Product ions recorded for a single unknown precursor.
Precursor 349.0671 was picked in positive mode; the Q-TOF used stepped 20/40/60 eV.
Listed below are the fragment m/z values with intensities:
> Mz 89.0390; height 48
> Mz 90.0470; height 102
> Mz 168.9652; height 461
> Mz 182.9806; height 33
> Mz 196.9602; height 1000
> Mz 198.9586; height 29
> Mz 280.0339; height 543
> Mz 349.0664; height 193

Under [M+H]+, neutral M equals 349.0671 - 1.0073 = 348.0598 Da.
The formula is C15H17BrN4O (+3.6 ppm, RDBE 9).
Fragment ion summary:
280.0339 C13H15BrNO+, loss of C2H3N3
196.9602 C8H6BrO+, loss of C7H12N4
168.9652 C7H6Br+, loss of C8H12N4O
90.0470 C7H6+, loss of C8H12BrN4O
89.0390 C7H5+, loss of C8H13BrN4O
Substructures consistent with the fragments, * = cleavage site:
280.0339 *C1CCN(C(=O)c2cc(C)cc(Br)c2)CC1
196.9602 *C(=O)c1cc(C)cc(Br)c1
168.9652 *c1cc(C)cc(Br)c1
90.0470 *c1cc(*)cc(C)c1
Formula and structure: C15H17BrN4O; Cc1cc(Br)cc(C(=O)N2CCC(n3cncn3)CC2)c1
